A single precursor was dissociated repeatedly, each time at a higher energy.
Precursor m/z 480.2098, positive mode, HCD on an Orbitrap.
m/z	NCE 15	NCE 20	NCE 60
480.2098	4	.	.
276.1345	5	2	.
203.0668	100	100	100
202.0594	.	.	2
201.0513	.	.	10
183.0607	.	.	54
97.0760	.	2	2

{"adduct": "[M+H]+", "fragments": "203.0668 C13H9F2+; 183.0607 C13H8F+", "formula": "C27H27F2N3O3", "name": "methyl 2-[({4-[bis(4-fluorophenyl)methyl]-1-piperazinyl}acetyl)amino]benzoate", "smiles": "COC(=O)c1ccccc1NC(=O)CN1CCN(C(c2ccc(F)cc2)c2ccc(F)cc2)CC1"}
